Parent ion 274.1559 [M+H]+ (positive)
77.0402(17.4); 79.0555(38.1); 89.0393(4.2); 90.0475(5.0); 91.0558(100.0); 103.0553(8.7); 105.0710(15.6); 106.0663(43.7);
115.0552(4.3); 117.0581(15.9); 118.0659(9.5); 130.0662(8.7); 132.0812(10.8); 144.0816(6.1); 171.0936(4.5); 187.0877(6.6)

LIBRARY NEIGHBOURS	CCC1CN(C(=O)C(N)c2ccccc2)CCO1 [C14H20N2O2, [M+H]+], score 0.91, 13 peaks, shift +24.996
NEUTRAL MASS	273.1477
FORMULA	C15H19N3O2
DIAGNOSTIC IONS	91.0558 = benzyl/tropylium, 77.0402 = phenyl
SMILES	NC(C(=O)N1CCN(C2CC2)C(=O)C1)c1ccccc1
INSTRUMENT	Bruker timsTOF Pro 2
COLLISION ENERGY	60 eV
CCS	168.4
